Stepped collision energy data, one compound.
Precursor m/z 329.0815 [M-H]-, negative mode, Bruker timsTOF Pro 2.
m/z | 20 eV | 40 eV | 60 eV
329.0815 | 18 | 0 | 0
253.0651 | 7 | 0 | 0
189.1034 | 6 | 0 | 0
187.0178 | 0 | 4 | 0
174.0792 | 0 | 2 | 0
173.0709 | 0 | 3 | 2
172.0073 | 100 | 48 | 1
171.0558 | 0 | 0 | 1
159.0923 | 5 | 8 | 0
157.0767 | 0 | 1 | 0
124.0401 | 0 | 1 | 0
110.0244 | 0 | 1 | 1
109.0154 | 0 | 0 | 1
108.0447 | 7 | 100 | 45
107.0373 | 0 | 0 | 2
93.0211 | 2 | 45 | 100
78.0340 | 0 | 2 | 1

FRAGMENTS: 172.0073 C6H6NO3S-, 108.0447 C6H6NO-
FORMULA: C13H18N2O6S
SMILES: COCC1(C(=O)O)CCCN1S(=O)(=O)c1cncc(OC)c1
